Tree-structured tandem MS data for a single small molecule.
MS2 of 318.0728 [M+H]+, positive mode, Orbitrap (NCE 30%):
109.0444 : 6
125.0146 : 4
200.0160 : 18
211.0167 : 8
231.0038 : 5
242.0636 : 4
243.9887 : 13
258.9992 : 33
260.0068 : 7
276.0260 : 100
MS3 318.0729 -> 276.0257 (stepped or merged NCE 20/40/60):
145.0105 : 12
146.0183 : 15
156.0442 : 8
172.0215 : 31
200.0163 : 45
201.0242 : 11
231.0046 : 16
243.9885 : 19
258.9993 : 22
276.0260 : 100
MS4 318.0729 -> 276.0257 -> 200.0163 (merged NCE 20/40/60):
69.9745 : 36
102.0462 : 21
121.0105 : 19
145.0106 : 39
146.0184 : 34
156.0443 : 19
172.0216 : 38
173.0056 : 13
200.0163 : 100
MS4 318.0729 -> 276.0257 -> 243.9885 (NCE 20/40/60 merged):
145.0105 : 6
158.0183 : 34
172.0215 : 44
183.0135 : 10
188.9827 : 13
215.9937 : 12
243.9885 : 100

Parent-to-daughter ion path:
C15H16N3OS2+ -(C3H6)-> C12H10N3OS2+ -(H4N2)-> C12H6NOS2+
FORMULA: C15H15N3OS2
SMILES: c1c(-c2ccccc2)sc2nc(SC(C)C)n(N)c(=O)c12
